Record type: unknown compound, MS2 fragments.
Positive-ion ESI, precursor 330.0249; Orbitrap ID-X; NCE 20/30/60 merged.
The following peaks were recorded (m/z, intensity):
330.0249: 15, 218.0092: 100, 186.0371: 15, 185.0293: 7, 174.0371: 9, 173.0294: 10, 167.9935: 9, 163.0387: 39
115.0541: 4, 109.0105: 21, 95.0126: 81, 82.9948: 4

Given [M+H]+, one obtains M = 330.0249 - 1.0073 = 329.0176 Da.
Considering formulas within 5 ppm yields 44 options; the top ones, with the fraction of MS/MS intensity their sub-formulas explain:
C12H7F3N3O3P -0.3 ppm, 92%
C16H11NO3S2 -1.3 ppm, 100%
C10H10F3NO6S -1.4 ppm, 100%
C9H14ClFN3O3PS +3.1 ppm, 97%
C9H8F4N3O4P -3.7 ppm, 92%
Tie-break: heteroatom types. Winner C16H11NO3S2 (-1.3 ppm, RDBE 12); runner-up C10H10F3NO6S needs more element kinds.
Diagnostic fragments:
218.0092 C11H8NS2+, loss of C5H4O3
167.9935 C7H6NS2+, loss of C9H6O3
163.0387 C9H7O3+, loss of C7H5NS2
95.0126 C5H3O2+, loss of C11H9NOS2
82.9948 C4H3S+, loss of C12H9NO3S
Possible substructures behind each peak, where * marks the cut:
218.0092 *CC#CCSc1nc2ccccc2s1
167.9935 *Sc1nc2ccccc2s1
163.0387 *CC#CCOC(=O)c1ccco1
95.0126 *C(=O)c1ccco1
Answer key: 4-(1,3-benzothiazol-2-ylsulfanyl)-2-butynyl 2-furoate (C16H11NO3S2); SMILES O=C(OCC#CCSc1nc2ccccc2s1)c1ccco1
